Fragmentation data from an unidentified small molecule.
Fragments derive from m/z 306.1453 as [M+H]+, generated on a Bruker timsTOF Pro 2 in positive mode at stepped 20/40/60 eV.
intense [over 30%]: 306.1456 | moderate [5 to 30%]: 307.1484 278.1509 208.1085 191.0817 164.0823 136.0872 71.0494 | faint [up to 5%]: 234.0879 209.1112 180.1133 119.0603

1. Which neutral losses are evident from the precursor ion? CO (carbon monoxide) to 278.1509
2. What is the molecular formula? C15H19N3O4
3. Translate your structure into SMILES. Cc1occc1-c1cc(NC(=O)C2CCCO2)n(CCO)n1
4. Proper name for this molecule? N-[1-(2-hydroxyethyl)-3-(2-methylfuran-3-yl)-1H-pyrazol-5-yl]oxolane-2-carboxamide
